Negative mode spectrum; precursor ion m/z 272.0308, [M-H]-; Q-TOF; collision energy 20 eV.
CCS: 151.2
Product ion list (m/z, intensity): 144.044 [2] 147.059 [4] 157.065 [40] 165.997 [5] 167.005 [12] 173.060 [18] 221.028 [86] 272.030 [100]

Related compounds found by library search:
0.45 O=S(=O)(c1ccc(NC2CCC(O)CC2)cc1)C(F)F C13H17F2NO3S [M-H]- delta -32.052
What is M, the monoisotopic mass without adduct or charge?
273.0384
Give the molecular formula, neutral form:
C10H9F2N3O2S
Determine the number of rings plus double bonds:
7
SMILES:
O=S(=O)(c1ccc(Cn2cncn2)cc1)C(F)F
